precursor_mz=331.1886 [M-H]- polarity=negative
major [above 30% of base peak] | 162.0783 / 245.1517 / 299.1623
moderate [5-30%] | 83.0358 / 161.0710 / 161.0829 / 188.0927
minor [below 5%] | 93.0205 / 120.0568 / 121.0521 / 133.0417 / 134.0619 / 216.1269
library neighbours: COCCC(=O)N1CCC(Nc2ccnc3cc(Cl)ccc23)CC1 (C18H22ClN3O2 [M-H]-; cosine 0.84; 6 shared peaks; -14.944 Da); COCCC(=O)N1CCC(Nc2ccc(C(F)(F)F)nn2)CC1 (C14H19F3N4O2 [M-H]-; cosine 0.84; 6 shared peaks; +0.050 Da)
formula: C16H24N6O2
smiles: CCc1cc(NC2CCN(C(=O)CCOC)CC2)n2ncnc2n1
name: 1-[4-({5-ethyl-[1,2,4]triazolo[1,5-a]pyrimidin-7-yl}amino)piperidin-1-yl]-3-methoxypropan-1-one
instrument: Bruker timsTOF Pro 2
collision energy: 40 eV
ccs: 194.3
